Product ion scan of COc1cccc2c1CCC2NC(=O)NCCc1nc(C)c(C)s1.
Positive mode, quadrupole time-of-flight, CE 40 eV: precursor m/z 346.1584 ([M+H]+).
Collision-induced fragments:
BEGIN PEAKS
87.026: 6
91.054: 20 C7H7+
117.070: 7 C9H9+
128.053: 50 C6H10NS+
140.053: 69 C7H10NS+
147.081: 100 C10H11O+
157.080: 25 C7H13N2S+
183.059: 65 C8H11N2OS+
END PEAKS
